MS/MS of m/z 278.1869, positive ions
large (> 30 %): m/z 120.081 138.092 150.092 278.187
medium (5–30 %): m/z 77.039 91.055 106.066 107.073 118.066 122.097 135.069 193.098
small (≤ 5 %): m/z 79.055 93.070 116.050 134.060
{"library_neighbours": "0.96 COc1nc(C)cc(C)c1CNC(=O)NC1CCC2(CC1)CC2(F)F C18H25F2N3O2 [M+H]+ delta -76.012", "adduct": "[M+H]+", "formula": "C15H23N3O2", "smiles": "COc1nc(C)cc(C)c1CNC(=O)NC1CCCC1", "instrument": "Bruker timsTOF Pro 2", "collision_energy": "20/40/60 eV combined", "ccs": "168.8"}
